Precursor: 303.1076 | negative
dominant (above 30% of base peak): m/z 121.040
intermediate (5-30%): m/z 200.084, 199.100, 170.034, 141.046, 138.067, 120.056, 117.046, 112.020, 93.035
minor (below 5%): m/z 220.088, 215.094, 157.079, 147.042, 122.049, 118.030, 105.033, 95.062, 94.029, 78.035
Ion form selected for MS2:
[M-H]-
Exact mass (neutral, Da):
304.1147
What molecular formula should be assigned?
C12H15F3N4O2
What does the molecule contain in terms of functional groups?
amide, pyrrolidine, pyrazole, trifluoromethyl
In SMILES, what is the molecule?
C1(C(N)=O)CN(C(=O)c2cc(CC)n[nH]2)CC1C(F)(F)F
Which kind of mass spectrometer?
Bruker timsTOF Pro 2
Collision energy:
40 eV
CCS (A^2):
174.0
